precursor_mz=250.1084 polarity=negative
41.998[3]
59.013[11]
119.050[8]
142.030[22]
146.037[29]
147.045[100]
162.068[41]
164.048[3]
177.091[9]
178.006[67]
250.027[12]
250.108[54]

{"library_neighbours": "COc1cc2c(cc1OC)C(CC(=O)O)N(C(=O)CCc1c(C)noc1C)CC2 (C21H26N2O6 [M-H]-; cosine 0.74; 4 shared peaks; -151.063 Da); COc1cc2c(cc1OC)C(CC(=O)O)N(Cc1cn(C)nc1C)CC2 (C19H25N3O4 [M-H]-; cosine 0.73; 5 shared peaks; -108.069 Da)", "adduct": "[M-H]-", "candidate_formulas": "C13H17NO4 (-0.3 ppm), C8H18ClN5O2 (+3.1 ppm), C7H18N5O3P (+3.8 ppm); 5 CHNOPSFCl formulas within 5 ppm", "formula": "C13H17NO4", "diagnostic_ions": "59.013 = acetate or sugar cross-ring ion", "rdbe": "6", "class": "Tetrahydroisoquinolines", "smiles": "COc1cc2c(cc1OC)C(CC(=O)O)NCC2", "instrument": "Orbitrap ID-X, MSn scans merged into one pseudo-MS2", "collision_energy": "merged NCE 20/30/40/60"}
